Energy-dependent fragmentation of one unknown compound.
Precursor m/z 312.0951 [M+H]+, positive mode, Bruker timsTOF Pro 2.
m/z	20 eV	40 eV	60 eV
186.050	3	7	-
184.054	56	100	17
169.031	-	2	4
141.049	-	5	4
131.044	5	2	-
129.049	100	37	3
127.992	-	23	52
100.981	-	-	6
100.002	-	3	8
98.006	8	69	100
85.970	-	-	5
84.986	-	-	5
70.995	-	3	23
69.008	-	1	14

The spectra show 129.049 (C5H9N2S+) as the strongest signal at low energy, with 98.006 (C4H4NS+) taking its place at high energy.
What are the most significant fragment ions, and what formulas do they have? 184.054 C7H10N3OS+, 129.049 C5H9N2S+, 127.992 C3H2N3OS+, 98.006 C4H4NS+, 69.008 C2HN2O+. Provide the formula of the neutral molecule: C12H17N5OS2. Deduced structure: CN(Cc1cscn1)C(=O)Nc1nnc(C(C)(C)C)s1.
